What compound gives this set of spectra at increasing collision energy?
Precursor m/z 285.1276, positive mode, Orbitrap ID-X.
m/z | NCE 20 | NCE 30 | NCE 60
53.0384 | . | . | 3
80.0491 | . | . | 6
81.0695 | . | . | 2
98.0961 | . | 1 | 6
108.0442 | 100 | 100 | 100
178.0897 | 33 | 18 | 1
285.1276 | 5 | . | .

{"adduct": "[M+H]+", "fragments": "178.0897 C7H16NO2S+; 108.0442 C6H6NO+", "formula": "C13H20N2O3S", "smiles": "Cc1[nH]ccc1C(=O)N1CCCC(S(C)(=O)=O)CC1"}
